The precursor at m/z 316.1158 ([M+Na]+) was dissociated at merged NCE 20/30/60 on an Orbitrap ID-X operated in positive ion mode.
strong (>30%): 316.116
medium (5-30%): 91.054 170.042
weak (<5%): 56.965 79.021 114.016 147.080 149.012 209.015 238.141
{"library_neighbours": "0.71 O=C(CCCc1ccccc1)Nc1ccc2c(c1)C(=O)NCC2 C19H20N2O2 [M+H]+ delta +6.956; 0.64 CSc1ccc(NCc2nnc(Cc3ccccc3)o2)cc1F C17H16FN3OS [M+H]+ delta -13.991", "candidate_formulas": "C15H19NO5 (+0.9 ppm), C8H16F5N5O (-3.1 ppm), C16H15N5O (-3.7 ppm); 11 CHNOPSFCl formulas within 5 ppm", "formula": "C15H19NO5", "fragments": "170.042 C5H9NNaO4+; 91.054 C7H7+", "smiles": "COC(=O)COCC(=O)NC1CC(C)Oc2ccccc21"}
